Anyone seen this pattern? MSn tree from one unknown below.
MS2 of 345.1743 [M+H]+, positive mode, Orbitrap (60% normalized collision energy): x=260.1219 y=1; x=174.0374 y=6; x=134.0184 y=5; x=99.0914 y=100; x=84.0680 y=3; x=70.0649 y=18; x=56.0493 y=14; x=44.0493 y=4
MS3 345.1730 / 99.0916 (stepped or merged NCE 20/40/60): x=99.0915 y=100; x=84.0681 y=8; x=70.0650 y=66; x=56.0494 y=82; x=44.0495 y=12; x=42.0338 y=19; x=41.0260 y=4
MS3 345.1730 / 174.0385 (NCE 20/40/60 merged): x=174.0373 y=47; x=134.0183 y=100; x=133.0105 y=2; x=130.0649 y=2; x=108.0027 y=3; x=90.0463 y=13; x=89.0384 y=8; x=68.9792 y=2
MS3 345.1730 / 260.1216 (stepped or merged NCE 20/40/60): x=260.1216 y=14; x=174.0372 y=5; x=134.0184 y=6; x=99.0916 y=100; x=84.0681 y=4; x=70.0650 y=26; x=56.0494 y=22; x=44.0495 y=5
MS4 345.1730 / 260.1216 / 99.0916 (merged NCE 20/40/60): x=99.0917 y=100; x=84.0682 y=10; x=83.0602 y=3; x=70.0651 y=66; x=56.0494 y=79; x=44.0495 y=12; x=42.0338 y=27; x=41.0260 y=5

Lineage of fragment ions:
C18H25N4OS+, minus C13H14N2OS gives C5H11N2+
C18H25N4OS+, minus C8H17N3O gives C10H8NS+
C18H25N4OS+, minus C4H7NO gives C14H18N3S+, minus C9H7NS gives C5H11N2+
1. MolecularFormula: C18H24N4OS
2. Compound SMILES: CC(C)NC(=O)N1CCN(Cc2nc(-c3ccccc3)cs2)CC1
